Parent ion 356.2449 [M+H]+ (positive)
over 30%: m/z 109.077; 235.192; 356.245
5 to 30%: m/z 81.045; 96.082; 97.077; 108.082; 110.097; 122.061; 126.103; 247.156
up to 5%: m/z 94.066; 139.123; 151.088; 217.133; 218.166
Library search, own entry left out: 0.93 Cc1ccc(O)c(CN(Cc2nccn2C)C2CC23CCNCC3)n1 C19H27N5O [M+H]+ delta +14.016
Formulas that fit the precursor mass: C20H29N5O (+1.2 ppm), C20H37NS2 (+2.5 ppm), C14H31F2N5O3 (-5.3 ppm), C15H35FN3O3P (-6.7 ppm), C13H34N5O4P (+7.8 ppm); 19 CHNOPSFCl formulas within 10 ppm
Molecular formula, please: C20H29N5O
Best-matching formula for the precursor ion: C20H30N5O+
Molecular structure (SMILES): CCn1ccnc1CN(Cc1nc(C)ccc1O)C1CC12CCNCC2
Which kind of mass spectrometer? Bruker timsTOF Pro 2
Which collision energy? 20/40/60 eV combined
CCS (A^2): 183.0
